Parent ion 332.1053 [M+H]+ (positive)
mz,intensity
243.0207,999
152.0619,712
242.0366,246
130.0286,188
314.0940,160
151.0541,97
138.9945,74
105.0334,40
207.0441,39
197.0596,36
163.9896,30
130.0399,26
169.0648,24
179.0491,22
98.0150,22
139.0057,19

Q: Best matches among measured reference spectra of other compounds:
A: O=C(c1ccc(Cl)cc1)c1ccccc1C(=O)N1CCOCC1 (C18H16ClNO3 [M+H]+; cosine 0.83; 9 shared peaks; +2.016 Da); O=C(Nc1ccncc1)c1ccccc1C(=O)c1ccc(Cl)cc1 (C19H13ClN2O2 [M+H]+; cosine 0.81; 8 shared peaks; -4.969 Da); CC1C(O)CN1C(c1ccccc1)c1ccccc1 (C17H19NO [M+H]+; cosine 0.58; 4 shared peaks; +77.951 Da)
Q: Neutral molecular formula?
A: C18H18ClNO3
Q: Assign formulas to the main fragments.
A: 314.0940 C18H17ClNO2+; 243.0207 C14H8ClO2+; 242.0366 C14H9ClNO+; 152.0619 C12H8+; 151.0541 C12H7+; 138.9945 C7H4ClO+; 130.0286 C8H4NO+; 105.0334 C7H5O+
Q: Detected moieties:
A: amide, ketone, alcohol, benzene ring, aryl chloride
Q: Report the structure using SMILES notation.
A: CCC(CO)NC(=O)c1ccccc1C(=O)c1ccc(Cl)cc1
Q: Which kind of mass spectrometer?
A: Orbitrap ID-X, MSn scans merged into one pseudo-MS2
Q: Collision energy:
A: stepped or merged NCE 15/20/40/60
